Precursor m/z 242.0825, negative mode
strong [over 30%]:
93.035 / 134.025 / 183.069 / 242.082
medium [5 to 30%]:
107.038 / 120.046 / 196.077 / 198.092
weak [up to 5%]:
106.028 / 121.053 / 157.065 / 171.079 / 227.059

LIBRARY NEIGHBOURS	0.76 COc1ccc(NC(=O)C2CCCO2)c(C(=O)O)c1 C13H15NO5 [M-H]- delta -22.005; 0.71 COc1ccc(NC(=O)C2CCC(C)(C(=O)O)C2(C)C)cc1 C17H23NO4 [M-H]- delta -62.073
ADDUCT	[M-H]-
FORMULA	C14H13NO3
PRECURSOR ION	C14H12NO3-
SMILES	CN(C(=O)Oc1ccccc1)c1ccc(O)cc1
INSTRUMENT	Bruker timsTOF Pro 2
COLLISION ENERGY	20 eV
CCS	162.1
